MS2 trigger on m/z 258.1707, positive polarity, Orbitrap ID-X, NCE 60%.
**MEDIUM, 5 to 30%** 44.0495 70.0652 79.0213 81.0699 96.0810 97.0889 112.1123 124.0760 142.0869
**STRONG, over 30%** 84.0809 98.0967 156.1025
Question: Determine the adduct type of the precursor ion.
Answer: [M+H]+
Question: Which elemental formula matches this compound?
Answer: C13H23NO4
Question: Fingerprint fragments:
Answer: 84.0809 = tetrahydropyridinium (piperidine type)
Question: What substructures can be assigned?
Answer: ester, methoxy, carbamate, piperidine
Question: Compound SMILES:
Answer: COC(=O)C1(C)CCCN(C(=O)OC(C)(C)C)C1
